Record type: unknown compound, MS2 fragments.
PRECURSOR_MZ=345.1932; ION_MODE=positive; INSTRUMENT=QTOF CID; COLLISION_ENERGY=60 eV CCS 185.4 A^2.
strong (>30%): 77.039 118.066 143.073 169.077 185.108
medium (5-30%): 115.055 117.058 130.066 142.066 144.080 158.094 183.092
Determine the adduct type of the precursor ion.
[M+H]+
Assigned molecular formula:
C18H24N4O3
Can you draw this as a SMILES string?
COC(=O)NC(C)(C)C(=O)NC(C)c1cnn(-c2ccccc2)c1C
Name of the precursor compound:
methyl N-(1-methyl-1-{[1-(5-methyl-1-phenyl-1H-pyrazol-4-yl)ethyl]carbamoyl}ethyl)carbamate
